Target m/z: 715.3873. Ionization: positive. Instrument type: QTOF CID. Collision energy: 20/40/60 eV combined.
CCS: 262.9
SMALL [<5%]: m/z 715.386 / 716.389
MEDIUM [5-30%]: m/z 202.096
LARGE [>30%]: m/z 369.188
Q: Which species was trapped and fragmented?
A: [2M+Na]+
Q: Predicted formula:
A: C16H25F3N4O
Q: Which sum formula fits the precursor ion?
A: C32H50F6N8NaO2+
